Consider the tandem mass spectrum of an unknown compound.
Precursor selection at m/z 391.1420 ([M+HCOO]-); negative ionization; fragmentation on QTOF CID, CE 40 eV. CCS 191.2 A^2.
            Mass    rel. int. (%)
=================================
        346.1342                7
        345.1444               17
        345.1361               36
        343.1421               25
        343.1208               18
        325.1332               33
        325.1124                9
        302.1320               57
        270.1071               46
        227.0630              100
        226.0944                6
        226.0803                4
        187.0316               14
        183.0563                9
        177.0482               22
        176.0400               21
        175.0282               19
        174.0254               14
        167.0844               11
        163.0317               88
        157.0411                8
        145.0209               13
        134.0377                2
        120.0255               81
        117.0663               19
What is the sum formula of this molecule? C17H19FN4O3
Contained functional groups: amide, methoxy, nitrile, urea, benzene ring, piperidine, aryl fluoride
SMILES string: COCCN1C(=O)NC2CN(C(=O)c3ccc(F)c(C#N)c3)CCC21
Q: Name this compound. 5-[(3aR,7aS)-1-(2-methoxyethyl)-2-oxo-octahydro-1H-imidazo[4,5-c]pyridine-5-carbonyl]-2-fluorobenzonitrile
